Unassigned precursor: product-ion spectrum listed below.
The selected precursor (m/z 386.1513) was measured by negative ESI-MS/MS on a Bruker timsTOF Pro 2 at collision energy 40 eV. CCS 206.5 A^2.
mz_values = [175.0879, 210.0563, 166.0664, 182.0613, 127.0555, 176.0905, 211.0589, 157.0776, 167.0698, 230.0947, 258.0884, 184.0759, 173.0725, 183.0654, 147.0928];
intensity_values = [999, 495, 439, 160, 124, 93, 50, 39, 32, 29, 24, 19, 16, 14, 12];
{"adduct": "[M-H]-", "neutral_mass": "387.1583", "precursor_ion": "C23H20N3O3-", "fragments": "210.0563 C13H8NO2-, 182.0613 C12H8NO-, 175.0879 C10H11N2O-, 166.0664 C12H8N-, 127.0555 C10H7-", "formula": "C23H21N3O3", "rdbe": "15", "groups": "amide; lactam; benzene ring", "name": "2-[(naphthalen-2-yl)formamido]-N-[3-(2-oxopyrrolidin-1-yl)phenyl]acetamide", "smiles": "O=C(CNC(=O)c1ccc2ccccc2c1)Nc1cccc(N2CCCC2=O)c1"}
